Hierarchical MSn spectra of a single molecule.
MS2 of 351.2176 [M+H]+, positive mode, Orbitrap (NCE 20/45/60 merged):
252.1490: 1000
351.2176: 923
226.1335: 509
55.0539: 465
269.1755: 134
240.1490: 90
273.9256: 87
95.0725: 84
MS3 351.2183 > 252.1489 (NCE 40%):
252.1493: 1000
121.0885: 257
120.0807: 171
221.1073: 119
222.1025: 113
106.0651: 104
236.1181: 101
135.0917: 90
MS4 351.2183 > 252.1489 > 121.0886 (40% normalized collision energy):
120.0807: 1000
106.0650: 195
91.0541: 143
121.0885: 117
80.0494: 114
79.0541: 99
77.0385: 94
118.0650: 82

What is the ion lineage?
C21H27N4O+ -(C5H9NO)-> C16H18N3+ -(C8H7N2)-> C8H11N+
State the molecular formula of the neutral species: C21H26N4O. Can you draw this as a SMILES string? Cc1ccccc1Nc1nccc(C2CCCN(C(=O)C3CCC3)C2)n1.
